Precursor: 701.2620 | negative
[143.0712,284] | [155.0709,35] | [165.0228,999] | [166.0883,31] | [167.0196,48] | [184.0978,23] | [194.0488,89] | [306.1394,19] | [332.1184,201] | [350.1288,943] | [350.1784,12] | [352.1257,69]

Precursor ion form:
[2M-H]-
Computed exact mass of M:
351.1350
Formula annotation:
C17H22ClN3O3
Top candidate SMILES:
Cn1c(CNCC(C(=O)O)C2CCOCC2)nc2ccc(Cl)cc21
Which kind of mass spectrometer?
Bruker timsTOF Pro 2
CE:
60 eV
CCS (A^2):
262.4
